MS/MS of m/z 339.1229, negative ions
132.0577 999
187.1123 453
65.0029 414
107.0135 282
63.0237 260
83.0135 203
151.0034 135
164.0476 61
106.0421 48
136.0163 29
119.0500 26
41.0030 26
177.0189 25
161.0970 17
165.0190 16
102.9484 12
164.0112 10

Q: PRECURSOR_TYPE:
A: [M-H]-
Q: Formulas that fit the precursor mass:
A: C21H21FOS (+1.4 ppm), C13H17FN6O4 (+1.9 ppm), C11H19F3N6OS (+2.5 ppm), C20H20O5 (-2.6 ppm); 32 CHNOPSFCl formulas within 5 ppm
Q: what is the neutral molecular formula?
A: C20H20O5
Q: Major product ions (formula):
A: 187.1123 C13H15O-; 164.0476 C9H8O3-; 151.0034 C7H3O4-; 132.0577 C9H8O-; 107.0135 C6H3O2-; 106.0421 C7H6O-; 63.0237 C5H3-
Q: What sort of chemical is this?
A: Flavonoids / Flavans
Q: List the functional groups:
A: ketone, phenol, benzene ring, prenyl
Q: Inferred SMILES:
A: CC(C)=CCc1cc(C2CC(=O)c3c(O)cc(O)cc3O2)ccc1O
Q: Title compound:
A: Licoflavanone
Q: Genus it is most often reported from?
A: Glycyrrhiza
Q: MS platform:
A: Orbitrap ID-X
Q: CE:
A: 60% (normalized)
